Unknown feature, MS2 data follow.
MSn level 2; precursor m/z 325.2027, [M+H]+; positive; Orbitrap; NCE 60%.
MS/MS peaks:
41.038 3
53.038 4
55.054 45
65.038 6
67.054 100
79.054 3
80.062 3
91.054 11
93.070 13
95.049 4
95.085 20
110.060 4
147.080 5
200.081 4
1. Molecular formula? C19H24N4O
2. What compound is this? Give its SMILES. Cc1cn(-c2ccccc2)nc1NC(=O)N(C)C(C1CC1)C1CC1
